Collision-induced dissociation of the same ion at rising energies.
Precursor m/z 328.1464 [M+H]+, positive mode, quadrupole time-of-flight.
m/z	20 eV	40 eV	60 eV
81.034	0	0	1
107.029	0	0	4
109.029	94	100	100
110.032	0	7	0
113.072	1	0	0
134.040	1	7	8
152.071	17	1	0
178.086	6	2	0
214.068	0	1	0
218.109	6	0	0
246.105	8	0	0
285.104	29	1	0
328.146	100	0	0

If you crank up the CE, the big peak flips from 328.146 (C18H19FN3O2+) to 109.029 (C6H5O2+).
Q: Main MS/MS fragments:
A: 285.104 C16H14FN2O2+, 152.071 C8H10NO2+, 109.029 C6H5O2+
Q: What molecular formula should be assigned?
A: C18H18FN3O2
Q: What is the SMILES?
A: Cc1ccc(C(=O)N2CCN(Cc3cc(C#N)ccc3F)CC2)o1
Q: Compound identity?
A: 4-fluoro-3-{[4-(5-methylfuran-2-carbonyl)piperazin-1-yl]methyl}benzonitrile
